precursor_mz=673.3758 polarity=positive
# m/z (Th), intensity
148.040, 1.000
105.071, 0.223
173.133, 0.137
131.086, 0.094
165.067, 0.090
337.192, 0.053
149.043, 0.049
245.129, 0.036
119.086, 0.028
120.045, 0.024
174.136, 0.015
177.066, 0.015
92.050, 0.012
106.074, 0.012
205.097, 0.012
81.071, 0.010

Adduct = [2M+H]+
Formula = C21H24N2O2
Fragments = 173.133 C13H17+, 165.067 C8H9N2O2+, 148.040 C8H6NO2+, 131.086 C10H11+, 105.071 C8H9+
Groups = amide, benzene ring, piperidine
Smiles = Cc1ccc(C2C(C)CCCN2C(=O)c2cccc(C(N)=O)c2)cc1
Instrument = Bruker timsTOF Pro 2
Collision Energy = 60 eV
Ccs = 256.9
